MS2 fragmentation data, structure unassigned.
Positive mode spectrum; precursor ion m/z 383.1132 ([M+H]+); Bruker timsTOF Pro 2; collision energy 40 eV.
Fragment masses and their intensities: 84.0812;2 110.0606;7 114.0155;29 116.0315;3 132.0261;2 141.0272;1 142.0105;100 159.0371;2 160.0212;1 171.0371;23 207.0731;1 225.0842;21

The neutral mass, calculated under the [M+H]+ assumption, is 383.1132 - 1.0073 = 382.1059 Da.
155 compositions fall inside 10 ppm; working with C17H14F4N4O2 (+1.7 ppm; RDBE 11).
Annotated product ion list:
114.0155 C5H2F2N+, loss of C12H13F2N3O2
110.0606 C6H8NO+, loss of C11H7F4N3O
Portions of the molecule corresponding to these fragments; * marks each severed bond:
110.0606 *C(=O)N1CCCC(*)C1
Verdict: O=C(NC1CCCN(C(=O)c2ncc(F)cc2F)C1)c1ncc(F)cc1F (formula C17H14F4N4O2).
